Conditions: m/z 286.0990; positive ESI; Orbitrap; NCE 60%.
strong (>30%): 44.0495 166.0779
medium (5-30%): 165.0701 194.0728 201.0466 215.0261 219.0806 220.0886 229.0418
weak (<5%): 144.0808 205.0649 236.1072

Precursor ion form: [M+H]+
What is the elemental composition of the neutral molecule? C17H16ClNO
Interpreted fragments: 229.0418 C14H10ClO+, 215.0261 C13H8ClO+, 194.0728 C11H13ClN+, 166.0779 C13H10+, 44.0495 C2H6N+
Loss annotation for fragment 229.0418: C3H7N
Contained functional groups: tertiary amine, benzene ring, pyrrolidine, aryl chloride
Any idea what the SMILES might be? CN1CC2c3ccccc3Oc3ccc(Cl)cc3C2C1
Library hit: Asenapine
